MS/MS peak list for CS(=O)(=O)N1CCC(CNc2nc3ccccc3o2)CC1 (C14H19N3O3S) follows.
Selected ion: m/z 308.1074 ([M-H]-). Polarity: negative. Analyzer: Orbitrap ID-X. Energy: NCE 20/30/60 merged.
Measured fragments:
+++ over 30%: 132.032	133.040	230.128	308.105 | ++ 5 to 30%: 93.996	174.058 | + up to 5%: 63.962	78.985
